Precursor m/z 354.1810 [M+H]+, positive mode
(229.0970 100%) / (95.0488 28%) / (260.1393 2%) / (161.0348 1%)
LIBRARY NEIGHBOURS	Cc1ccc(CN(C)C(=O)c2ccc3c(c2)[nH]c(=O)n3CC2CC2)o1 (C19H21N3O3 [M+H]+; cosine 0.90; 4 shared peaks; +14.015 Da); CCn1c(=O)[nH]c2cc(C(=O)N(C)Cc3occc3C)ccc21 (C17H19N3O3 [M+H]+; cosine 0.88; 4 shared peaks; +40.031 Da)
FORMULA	C20H23N3O3
RDBE	11
SMILES	c1(CN(C)C(=O)c2ccc3c(c2)[nH]c(=O)n3C2CCCC2)occc1C
INSTRUMENT	Orbitrap ID-X
COLLISION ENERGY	20% (normalized)
